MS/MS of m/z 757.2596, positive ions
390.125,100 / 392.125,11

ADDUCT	[2M+Na]+
NEUTRAL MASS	367.1354
FORMULA	C20H21N3O2S
INSTRUMENT	Bruker timsTOF Pro 2
COLLISION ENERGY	40 eV
CCS	262.7
